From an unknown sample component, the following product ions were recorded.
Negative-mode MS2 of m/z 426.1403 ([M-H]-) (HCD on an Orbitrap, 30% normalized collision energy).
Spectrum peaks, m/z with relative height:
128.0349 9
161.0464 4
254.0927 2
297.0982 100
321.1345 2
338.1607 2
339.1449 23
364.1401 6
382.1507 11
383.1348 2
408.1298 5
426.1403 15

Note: [M-H]- assumed; M = 426.1403 + 1.0073 = 427.1476 Da.
Neutral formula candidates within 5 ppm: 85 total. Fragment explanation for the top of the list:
C14H30N5O4PS2 -0.2 ppm, 81%
C13H24ClF2N9OS -1.3 ppm, 86%
C15H27ClF5N3OS -1.8 ppm, 88%
C18H20F3N5O4 +2.0 ppm, 83%
C20H21N5O6 -3.8 ppm, 100%
With C20H21N5O6, the peak at m/z 382.1507 becomes C19H20N5O4-; with C15H27ClF5N3OS it stays unassigned.
C20H21N5O6 explains the most fragment signal, so it is taken as the formula (-3.8 ppm, 13 rings plus double bonds).
Top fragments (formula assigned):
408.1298 C20H18N5O5-, loss of water (H2O)
382.1507 C19H20N5O4-, loss of carbon dioxide (CO2)
364.1401 C19H18N5O3-, loss of CH2O3
339.1449 C18H19N4O3-, loss of C2HNO3
161.0464 C7H5N4O-, loss of C13H15NO5
128.0349 C5H6NO3-, loss of C15H14N4O3
Class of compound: Amino acids, peptides, and analogues
These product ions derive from C(Cc1ccc(C(=O)NC(CCC(=O)O)C(=O)O)cc1)c1c[nH]c2[nH]c(N)nc(=O)c12, molecular formula C20H21N5O6.
